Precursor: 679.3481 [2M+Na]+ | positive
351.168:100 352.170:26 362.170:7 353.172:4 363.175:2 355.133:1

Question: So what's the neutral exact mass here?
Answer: 328.1787
Question: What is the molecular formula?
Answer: C19H24N2O3
Question: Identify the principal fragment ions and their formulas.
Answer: 351.168 C19H24N2NaO3+
Question: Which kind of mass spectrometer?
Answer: Bruker timsTOF Pro 2
Question: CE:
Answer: 40 eV
Question: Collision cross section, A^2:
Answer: 259.9
